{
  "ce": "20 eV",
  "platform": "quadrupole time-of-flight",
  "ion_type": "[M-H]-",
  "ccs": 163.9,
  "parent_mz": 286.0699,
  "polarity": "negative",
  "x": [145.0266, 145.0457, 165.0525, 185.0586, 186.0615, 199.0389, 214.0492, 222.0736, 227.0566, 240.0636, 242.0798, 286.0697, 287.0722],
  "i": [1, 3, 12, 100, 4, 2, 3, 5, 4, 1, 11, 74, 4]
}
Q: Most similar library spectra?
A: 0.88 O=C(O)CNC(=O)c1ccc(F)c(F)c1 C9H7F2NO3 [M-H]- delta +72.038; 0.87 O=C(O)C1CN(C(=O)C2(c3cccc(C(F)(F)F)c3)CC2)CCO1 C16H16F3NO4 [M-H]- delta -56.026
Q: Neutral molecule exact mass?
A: 287.0769
Q: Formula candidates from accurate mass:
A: C13H12F3NO3 (+0.9 ppm), C8H15F2N3O4S (+7.1 ppm), C11H11F6NO (+9.4 ppm); 38 CHNOPSFCl formulas within 10 ppm
Q: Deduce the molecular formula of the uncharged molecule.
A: C13H12F3NO3
Q: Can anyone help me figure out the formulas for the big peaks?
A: 242.0798 C12H11F3NO-; 227.0566 C11H8F3NO-; 222.0736 C12H10F2NO-; 185.0586 C10H8F3-; 165.0525 C10H7F2-
Q: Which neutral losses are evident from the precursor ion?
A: CO2 (carbon dioxide) to 242.0798
Q: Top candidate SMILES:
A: CN1C(=O)CC(C(=O)O)C1c1ccc(C(F)(F)F)cc1
Q: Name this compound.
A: rac-(2R,3R)-1-methyl-5-oxo-2-[4-(trifluoromethyl)phenyl]pyrrolidine-3-carboxylic acid
